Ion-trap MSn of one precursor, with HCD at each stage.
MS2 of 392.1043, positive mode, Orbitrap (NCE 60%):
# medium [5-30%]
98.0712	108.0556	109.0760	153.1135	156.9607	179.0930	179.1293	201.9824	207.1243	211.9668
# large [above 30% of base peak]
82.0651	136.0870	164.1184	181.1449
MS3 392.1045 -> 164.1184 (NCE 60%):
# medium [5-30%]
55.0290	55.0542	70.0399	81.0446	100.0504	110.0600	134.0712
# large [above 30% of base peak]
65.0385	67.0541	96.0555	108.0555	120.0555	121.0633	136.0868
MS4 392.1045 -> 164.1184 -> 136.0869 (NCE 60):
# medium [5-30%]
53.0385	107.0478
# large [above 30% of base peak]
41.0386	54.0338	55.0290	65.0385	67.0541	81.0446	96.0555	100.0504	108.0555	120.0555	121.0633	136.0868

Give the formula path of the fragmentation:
C18H20Cl2N5O+ -(C9H6Cl2N2O)-> C9H14N3+ -(C2H4)-> C7H10N3+
Question: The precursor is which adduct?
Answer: [M+H]+
Question: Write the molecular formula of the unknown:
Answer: C18H19Cl2N5O
Question: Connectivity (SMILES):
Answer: CCn1cnnc1C1CCN(C(=O)c2cc3c(Cl)c(Cl)ccc3[nH]2)CC1
